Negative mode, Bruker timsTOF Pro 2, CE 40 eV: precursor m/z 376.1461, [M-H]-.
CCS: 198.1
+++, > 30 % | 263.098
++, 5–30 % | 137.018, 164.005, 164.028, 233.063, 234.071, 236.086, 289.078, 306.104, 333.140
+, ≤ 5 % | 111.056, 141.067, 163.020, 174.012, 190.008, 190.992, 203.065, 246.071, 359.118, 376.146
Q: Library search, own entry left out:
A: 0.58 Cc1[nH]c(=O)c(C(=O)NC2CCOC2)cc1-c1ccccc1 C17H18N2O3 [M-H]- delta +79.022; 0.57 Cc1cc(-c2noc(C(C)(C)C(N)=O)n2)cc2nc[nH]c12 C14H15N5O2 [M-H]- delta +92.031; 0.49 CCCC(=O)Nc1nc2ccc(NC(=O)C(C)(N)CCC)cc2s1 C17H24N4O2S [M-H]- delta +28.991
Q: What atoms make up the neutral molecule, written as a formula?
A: C17H23N5O3S
Q: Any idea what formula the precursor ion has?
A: C17H22N5O3S-
Q: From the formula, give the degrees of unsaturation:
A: 9
Q: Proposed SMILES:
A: CCCC(=O)Nc1nc2ccc(NC(=O)C(CCC)NC(N)=O)cc2s1
